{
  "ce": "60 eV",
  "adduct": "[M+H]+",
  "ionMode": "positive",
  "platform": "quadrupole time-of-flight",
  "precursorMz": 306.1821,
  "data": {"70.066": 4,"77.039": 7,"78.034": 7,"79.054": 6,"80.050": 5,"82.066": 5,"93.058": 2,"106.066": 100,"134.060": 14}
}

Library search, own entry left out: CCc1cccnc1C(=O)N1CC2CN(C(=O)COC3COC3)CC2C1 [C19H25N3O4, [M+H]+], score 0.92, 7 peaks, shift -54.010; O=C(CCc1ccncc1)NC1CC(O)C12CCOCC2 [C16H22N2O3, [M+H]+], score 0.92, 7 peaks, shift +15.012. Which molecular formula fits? C16H23N3O3. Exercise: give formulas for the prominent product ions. 134.060 C8H8NO+, 106.066 C7H8N+, 82.066 C5H8N+, 80.050 C5H6N+, 79.054 C6H7+, 78.034 C5H4N+, 77.039 C6H5+, 70.066 C4H8N+. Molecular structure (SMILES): CCN(CC(=O)O)C1CC(NC(=O)CCc2ccncc2)C1.
